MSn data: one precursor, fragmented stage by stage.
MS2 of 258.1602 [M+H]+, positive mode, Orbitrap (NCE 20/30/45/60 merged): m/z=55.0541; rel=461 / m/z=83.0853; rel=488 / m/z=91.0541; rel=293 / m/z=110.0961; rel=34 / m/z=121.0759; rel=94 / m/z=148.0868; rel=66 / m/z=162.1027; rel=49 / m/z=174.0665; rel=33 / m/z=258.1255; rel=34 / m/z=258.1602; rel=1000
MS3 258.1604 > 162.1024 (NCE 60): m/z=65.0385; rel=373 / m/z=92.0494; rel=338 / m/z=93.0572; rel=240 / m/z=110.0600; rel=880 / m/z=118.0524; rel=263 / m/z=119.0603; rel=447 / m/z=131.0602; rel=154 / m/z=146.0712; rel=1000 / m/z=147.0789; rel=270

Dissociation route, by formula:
C15H20N3O+ -(C6H8O)-> C9H12N3+
1. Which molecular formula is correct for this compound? C15H19N3O
2. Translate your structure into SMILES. Cc1cccn2c(NC(=O)C(C)C3CCC3)cnc12
